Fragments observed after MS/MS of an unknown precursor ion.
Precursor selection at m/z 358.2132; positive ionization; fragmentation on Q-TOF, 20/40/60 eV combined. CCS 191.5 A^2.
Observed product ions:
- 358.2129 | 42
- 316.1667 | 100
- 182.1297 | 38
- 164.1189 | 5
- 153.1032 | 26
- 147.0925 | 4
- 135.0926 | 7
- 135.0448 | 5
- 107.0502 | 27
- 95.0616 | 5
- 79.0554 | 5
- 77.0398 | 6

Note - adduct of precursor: [M+H]+
Which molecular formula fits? C20H27N3O3
SMILES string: CC(C)Oc1ccccc1CC(=O)N1CC(CO)C(c2cnn(C)c2)C1
